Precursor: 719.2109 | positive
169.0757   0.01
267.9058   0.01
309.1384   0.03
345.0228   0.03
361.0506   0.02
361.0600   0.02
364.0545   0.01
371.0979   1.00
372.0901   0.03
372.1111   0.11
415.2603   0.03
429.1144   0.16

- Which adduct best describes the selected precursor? [2M+Na]+
- Give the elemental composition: C15H16F4N2O3
- Formula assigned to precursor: C30H32F8N4NaO6+
- SMILES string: O=C(CO)N1CCC(c2ccc(F)cc2)C(NC(=O)C(F)(F)F)C1
- Instrument: Bruker timsTOF Pro 2
- CE: 20/40/60 eV combined
- Collision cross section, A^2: 247.3
